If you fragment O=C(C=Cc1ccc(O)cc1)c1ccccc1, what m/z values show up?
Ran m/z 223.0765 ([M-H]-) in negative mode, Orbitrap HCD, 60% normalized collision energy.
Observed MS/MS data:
<pre>
223.0755 = 8
221.0602 = 7
204.0573 = 5
193.0653 = 8
176.0628 = 3
145.0290 = 23
121.0292 = 6
118.0421 = 5
117.0342 = 100
93.0342 = 56
41.0030 = 5
</pre>
